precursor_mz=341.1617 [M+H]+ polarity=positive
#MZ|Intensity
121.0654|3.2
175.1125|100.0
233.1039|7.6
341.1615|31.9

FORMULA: C18H20N4O3
FRAGMENTS: 233.1039 C11H13N4O2+; 175.1125 C12H15O+; 121.0654 C8H9O+
SMILES: COc1ccc(C2(c3nc(Cc4noc(C)n4)no3)CCCC2)cc1
INSTRUMENT: Bruker timsTOF Pro 2
COLLISION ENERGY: 20 eV
CCS: 177.8
